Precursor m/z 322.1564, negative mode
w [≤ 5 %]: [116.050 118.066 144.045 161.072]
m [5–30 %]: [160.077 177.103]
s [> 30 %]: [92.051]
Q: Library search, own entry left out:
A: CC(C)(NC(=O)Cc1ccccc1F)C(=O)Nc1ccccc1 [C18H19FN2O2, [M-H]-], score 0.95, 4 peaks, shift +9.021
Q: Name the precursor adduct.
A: [M-H]-
Q: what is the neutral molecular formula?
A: C19H21N3O2
Q: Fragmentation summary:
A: 177.103 C10H13N2O-; 161.072 C9H9N2O-; 160.077 C10H10NO-; 118.066 C8H8N-; 92.051 C6H6N-
Q: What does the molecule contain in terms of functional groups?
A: amide; benzene ring; pyridine
Q: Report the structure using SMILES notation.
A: N(C(=O)C(C)(C)NC(=O)C1CC1c1cccnc1)c1ccccc1
Q: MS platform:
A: Bruker timsTOF Pro 2
Q: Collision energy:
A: 40 eV
Q: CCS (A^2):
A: 188.4
